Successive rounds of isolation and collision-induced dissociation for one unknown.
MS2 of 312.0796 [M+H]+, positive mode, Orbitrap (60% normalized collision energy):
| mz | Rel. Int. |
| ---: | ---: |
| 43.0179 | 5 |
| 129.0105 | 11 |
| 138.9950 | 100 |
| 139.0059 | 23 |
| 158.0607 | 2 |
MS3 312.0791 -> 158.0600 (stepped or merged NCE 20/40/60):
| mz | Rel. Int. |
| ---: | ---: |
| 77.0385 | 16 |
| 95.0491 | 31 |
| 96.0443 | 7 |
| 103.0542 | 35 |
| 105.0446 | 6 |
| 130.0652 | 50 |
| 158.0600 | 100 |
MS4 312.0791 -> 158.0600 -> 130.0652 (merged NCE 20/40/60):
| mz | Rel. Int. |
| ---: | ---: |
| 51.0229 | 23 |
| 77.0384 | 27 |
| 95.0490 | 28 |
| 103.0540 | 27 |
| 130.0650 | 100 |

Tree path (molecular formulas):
C18H15ClNO2+ -(C8H7ClO)-> C10H8NO+ -(CO)-> C9H8N+
Composition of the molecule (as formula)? C18H14ClNO2. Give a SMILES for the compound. C(C)(=O)c1c(C)c(C(=O)c2ccc(Cl)cc2)n2ccccc12.
